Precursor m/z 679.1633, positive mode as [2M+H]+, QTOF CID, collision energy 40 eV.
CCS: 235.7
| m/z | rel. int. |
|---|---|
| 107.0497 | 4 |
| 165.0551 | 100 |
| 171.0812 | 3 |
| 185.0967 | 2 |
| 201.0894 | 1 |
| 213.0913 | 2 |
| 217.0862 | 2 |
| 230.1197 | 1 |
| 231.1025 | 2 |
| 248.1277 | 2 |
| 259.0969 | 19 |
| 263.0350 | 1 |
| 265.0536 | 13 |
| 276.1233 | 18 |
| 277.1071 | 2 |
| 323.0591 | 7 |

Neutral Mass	339.0777
Precursor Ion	C30H35N2O12S2+
Formula	C15H17NO6S
Rdbe	8
Groups	carboxylic acid; sulfonamide; benzene ring; furan
Smiles	Cc1cc(S(=O)(=O)NCc2cccc(OCC(=O)O)c2)c(C)o1
